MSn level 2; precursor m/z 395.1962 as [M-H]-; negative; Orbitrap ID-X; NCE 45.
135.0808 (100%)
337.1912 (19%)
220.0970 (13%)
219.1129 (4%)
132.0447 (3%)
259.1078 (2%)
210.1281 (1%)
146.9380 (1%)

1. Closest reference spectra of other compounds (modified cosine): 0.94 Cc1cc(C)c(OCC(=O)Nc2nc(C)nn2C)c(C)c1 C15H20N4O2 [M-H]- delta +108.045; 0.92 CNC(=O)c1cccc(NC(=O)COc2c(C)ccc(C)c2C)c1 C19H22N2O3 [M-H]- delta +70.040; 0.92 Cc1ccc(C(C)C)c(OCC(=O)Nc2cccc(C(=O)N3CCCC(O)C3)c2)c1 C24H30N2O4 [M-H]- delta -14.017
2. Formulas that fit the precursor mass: C17H29N6O3P (-1.0 ppm), C13H26F2N8O4 (-2.6 ppm), C23H28N2O4 (-3.6 ppm), C14H30FN6O4P (-3.9 ppm); 39 CHNOPSFCl formulas within 5 ppm
3. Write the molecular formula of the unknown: C23H28N2O4
4. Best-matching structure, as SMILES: CC(C)c1ccccc1OCC(=O)Nc1ccc(C(=O)NCC2CCCO2)cc1
